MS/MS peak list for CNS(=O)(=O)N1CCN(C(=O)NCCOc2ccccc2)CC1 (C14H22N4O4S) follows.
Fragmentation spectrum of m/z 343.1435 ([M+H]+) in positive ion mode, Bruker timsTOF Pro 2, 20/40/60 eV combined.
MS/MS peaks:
M/Z	rel_int	assignment
83.061	35	C4H7N2+
85.077	66	C4H9N2+
87.092	999	C4H11N2+
149.038	183
156.114	98	C7H14N3O+
180.080	158	C5H14N3O2S+
249.102	48	C8H17N4O3S+
343.144	39	C14H23N4O4S+
Collision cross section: 175.9
